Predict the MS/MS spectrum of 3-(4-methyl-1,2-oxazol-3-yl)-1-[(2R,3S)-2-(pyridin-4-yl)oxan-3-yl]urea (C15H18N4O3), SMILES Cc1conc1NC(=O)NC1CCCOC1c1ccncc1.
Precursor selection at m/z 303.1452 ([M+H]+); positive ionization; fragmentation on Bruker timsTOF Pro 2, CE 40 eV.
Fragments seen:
106.0655 5
134.0604 100
162.0918 62
205.0980 4
